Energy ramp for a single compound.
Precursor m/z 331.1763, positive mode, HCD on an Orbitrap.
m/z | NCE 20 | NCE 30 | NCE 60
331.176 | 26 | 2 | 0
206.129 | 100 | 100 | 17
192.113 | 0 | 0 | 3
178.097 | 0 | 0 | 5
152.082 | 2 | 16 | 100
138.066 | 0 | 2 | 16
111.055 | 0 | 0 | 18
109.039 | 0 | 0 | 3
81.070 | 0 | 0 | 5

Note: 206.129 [C11H16N3O+] is the top peak at low CE, replaced by 152.082 [C7H10N3O+] once the energy is high.
ADDUCT	[M+H]+
FRAGMENTS	206.129 C11H16N3O+, 152.082 C7H10N3O+, 138.066 C6H8N3O+, 111.055 C5H7N2O+
FORMULA	C17H22N4O3
SMILES	n1cnc(OC)cc1N1CCCC(COc2cccc(OC)n2)C1
